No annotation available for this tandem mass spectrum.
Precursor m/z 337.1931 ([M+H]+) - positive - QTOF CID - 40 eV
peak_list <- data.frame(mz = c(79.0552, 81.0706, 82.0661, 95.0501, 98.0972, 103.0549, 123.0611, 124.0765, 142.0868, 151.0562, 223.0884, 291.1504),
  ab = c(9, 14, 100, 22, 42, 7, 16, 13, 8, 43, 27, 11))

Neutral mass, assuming [M+H]+: 337.1931 - 1.0073 = 336.1858 Da.
Formula: C18H25FN2O3, +2.7 ppm, RDBE 7 (one of 33 candidates at 10 ppm).
Interpretation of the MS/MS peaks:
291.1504 C16H20FN2O2+, loss of ethanol (C2H6O)
223.0884 C11H12FN2O2+, loss of C7H14O
151.0562 C9H8FO+, loss of C9H18N2O2
142.0868 C7H12NO2+, loss of C11H14FNO
123.0611 C8H8F+, loss of C10H18N2O3
98.0972 C6H12N+, loss of C12H14FNO3
82.0661 C5H8N+, loss of C13H18FNO3
81.0706 C6H9+, loss of C12H17FN2O3
Substructures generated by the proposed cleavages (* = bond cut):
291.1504 *C1(C)CCN(C(=O)NC2COc3ccc(F)cc3C2)CC1
151.0562 *C1COc2ccc(F)cc2C1
142.0868 *OC1(C)CCN(C(*)=O)CC1
98.0972 *N1CCC(*)(C)CC1
Assigned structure CCOC1(C)CCN(C(=O)NC2COc3ccc(F)cc3C2)CC1; molecular formula C18H25FN2O3.
Isomeric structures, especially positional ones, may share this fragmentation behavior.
